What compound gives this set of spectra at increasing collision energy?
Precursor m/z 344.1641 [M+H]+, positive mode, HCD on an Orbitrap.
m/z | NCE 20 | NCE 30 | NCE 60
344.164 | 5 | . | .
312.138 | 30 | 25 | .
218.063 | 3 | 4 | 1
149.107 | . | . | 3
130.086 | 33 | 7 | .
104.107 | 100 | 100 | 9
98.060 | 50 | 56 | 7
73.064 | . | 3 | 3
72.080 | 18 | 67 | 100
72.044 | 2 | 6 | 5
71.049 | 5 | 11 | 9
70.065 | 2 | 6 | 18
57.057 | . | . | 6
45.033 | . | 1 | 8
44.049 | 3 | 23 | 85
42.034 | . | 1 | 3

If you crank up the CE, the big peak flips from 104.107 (C5H14NO+) to 72.080 (C4H10N+).
Which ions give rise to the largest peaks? 312.138 C14H22N3O3S+, 130.086 C6H12NO2+, 104.107 C5H14NO+, 98.060 C5H8NO+, 72.080 C4H10N+, 71.049 C4H7O+, 70.065 C4H8N+, 44.049 C2H6N+
What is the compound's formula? C15H25N3O4S
Report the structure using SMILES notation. COCCCN(C)C(=O)Nc1ccc(S(=O)(=O)N(C)C)c(C)c1
